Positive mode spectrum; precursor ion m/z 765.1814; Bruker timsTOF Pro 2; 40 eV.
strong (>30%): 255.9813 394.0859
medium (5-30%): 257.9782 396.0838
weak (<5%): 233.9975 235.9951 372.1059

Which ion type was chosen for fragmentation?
[2M+Na]+
Formula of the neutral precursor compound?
C17H22ClNO4S
What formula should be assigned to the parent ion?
C34H44Cl2N2NaO8S2+
From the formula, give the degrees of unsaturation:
7
Structure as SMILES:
COc1ccc(Cl)c(S(=O)(=O)N2CC3(CCOCC3)C2C2CC2)c1
